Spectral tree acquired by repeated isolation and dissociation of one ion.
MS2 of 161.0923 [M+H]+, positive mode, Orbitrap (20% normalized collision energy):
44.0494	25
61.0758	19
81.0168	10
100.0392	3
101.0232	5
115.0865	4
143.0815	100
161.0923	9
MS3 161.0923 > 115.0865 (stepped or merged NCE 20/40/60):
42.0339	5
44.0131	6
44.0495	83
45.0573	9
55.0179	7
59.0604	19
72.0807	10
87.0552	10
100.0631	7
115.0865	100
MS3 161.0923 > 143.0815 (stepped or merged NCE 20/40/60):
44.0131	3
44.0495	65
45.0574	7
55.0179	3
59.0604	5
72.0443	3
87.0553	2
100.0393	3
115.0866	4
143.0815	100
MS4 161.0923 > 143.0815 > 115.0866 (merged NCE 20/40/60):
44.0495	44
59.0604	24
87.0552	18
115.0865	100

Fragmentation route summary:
C6H13N2O3+ -(CH2O2)-> C5H11N2O+
C6H13N2O3+ -(H2O)-> C6H11N2O2+ -(CO)-> C5H11N2O+
{"formula": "C6H12N2O3", "class": "Lipids and lipid-like molecules > Fatty Acyls > Fatty acids and conjugates", "name": "Daminozide", "smiles": "CN(C)NC(=O)CCC(=O)O"}
